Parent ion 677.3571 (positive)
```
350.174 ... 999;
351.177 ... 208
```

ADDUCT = [2M+Na]+
NEUTRAL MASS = 327.1834
FORMULA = C20H25NO3
INSTRUMENT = Bruker timsTOF Pro 2
COLLISION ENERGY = 40 eV
CCS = 267.5
